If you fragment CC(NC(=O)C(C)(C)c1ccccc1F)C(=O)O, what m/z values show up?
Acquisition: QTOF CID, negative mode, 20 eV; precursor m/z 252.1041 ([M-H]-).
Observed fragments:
160.077[100] (C10H10NO-)
252.105[29] (C13H15FNO3-)
232.098[19] (C13H14NO3-)
188.108[6] (C12H14NO-)
161.097[6]
158.062[4] (C10H8NO-)
144.080[3] (C10H10N-)
CCS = 162.1
